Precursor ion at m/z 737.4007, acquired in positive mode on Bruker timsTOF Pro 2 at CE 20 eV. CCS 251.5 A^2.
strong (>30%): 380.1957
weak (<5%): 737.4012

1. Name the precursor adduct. [2M+Na]+
2. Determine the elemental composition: C20H27N3O3
